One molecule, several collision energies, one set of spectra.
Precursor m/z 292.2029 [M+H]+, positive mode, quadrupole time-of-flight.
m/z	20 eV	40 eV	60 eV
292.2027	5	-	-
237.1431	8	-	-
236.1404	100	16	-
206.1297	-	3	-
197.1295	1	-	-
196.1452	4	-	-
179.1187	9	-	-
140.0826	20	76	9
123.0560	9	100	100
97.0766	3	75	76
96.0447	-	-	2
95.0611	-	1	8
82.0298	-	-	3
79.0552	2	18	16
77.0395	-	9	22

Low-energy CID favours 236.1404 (C12H18N3O2+), whereas high-energy CID favours 123.0560 (C6H7N2O+).
Question: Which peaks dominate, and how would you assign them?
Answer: 236.1404 C12H18N3O2+, 140.0826 C6H10N3O+, 123.0560 C6H7N2O+, 97.0766 C5H9N2+, 79.0552 C6H7+, 77.0395 C6H5+
Question: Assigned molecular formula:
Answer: C16H25N3O2
Question: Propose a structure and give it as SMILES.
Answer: Cc1nn(C(C)(C)C)c(C)c1C(=O)NC1C=CC(CO)C1
Question: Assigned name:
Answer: 1-tert-butyl-N-[(1S,4R)-4-(hydroxymethyl)cyclopent-2-en-1-yl]-3,5-dimethyl-1H-pyrazole-4-carboxamide
